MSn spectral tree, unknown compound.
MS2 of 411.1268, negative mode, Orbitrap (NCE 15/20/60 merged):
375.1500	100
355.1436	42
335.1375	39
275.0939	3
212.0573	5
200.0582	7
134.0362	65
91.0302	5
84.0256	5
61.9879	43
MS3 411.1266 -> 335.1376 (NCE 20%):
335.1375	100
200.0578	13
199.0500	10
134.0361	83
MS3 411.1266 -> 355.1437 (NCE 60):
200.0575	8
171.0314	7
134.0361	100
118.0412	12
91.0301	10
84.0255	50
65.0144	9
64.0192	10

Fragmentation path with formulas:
C16H18ClF2N8O- -(ClF2H3)-> C16H15N8O-
C16H18ClF2N8O- -(ClFH2)-> C16H16FN8O-
ADDUCT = [M+Cl]-
FORMULA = C16H18F2N8O
SMILES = c1(C(=O)Nc2cnn(Cc3nnc4n3CCCC4)c2)ccnn1CC(F)F
